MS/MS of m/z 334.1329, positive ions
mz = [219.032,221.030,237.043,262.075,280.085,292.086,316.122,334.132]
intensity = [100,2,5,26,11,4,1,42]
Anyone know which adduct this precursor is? [M+H]+
neutral_monoisotopic_mass: 333.1244
Neutral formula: C17H20ClN3O2
What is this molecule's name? 4-[1-(2-chlorophenyl)-4-methyl-1H-pyrazole-3-carbonyl]-5-methyl-1,4-oxazepane
Which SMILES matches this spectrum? Cc1cn(-c2ccccc2Cl)nc1C(=O)N1CCOCCC1C
MS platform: Bruker timsTOF Pro 2
Energy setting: 20 eV
CCS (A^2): 176.8
